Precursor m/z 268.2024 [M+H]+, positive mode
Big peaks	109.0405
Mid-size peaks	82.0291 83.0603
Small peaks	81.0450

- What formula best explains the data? C14H25N3O2
- Can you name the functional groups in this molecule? amide, alcohol, pyrazole
- Proposed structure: C(=O)(NC(C)(CC)CO)c1cnn(C(C)(C)C)c1C
- Instrument: Bruker timsTOF Pro 2
- Energy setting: 60 eV
- Collision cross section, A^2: 168.8
